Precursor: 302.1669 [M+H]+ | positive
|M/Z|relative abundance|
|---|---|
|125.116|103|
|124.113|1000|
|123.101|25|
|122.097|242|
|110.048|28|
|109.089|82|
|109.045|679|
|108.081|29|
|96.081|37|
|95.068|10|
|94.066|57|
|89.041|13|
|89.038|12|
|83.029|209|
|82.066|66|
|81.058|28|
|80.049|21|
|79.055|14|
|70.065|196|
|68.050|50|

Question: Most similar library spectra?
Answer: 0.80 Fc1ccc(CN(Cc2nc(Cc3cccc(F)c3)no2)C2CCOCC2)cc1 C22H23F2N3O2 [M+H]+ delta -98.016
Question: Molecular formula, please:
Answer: C17H20FN3O
Question: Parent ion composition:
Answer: C17H21FN3O+
Question: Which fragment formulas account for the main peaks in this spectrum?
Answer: 124.113 C8H14N+, 109.045 C7H6F+, 70.065 C4H8N+
Question: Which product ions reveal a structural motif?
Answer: 109.045 = fluorobenzyl; 70.065 = pyrrolinium (proline/pyrrolidine immonium)
Question: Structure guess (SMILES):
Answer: C=C(C)CN1CCCC1c1nc(Cc2ccc(F)cc2)no1
Question: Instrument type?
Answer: Bruker timsTOF Pro 2
Question: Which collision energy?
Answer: 60 eV
Question: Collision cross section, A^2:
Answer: 171.2
